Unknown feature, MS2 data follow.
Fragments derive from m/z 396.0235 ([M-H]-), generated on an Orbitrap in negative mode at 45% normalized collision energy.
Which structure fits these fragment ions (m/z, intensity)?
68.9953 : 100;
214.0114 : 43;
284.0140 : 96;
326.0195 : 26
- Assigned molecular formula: C16H10ClF6NO2
- Which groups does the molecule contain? amide; alcohol; benzene ring; trifluoromethyl; aryl chloride
- Translate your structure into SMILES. c1cccc(C(=O)Nc2ccc(C(O)(C(F)(F)F)C(F)(F)F)cc2)c1Cl
